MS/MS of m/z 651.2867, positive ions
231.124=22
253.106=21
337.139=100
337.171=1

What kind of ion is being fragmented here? [2M+Na]+
Formula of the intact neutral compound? C15H18N6O2
Looking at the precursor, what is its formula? C30H36N12NaO4+
Peak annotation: 337.139 C15H18N6NaO2+, 253.106 C12H14N4NaO+, 231.124 C12H15N4O+
Compound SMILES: Cc1noc(C2C(C)OCCN2Cc2cn3cccnc3n2)n1
Which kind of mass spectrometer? Bruker timsTOF Pro 2
Energy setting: 40 eV
Collision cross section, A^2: 230.4
